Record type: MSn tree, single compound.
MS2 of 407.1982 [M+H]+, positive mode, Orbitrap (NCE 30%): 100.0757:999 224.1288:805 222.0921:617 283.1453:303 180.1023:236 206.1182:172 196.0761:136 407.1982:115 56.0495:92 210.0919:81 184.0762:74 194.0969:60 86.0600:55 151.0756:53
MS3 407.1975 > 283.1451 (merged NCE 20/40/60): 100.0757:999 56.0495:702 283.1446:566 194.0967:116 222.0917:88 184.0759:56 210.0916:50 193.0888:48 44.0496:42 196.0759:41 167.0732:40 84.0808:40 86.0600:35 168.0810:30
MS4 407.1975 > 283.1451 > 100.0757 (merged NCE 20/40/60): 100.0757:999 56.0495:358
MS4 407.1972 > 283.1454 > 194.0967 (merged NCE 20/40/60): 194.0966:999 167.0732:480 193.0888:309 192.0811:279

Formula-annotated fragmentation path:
C24H27N2O4+ -(C7H8O2)-> C17H19N2O2+ -(C12H9NO)-> C5H10NO+
C24H27N2O4+ -(C7H8O2)-> C17H19N2O2+ -(C3H7NO2)-> C14H12N+
1. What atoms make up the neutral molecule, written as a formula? C24H26N2O4
2. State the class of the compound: Indoles and derivatives / Carbazoles
3. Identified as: carvedilol
4. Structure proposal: COc1ccccc1OCCNCC(O)COc1cccc2[nH]c3ccccc3c12
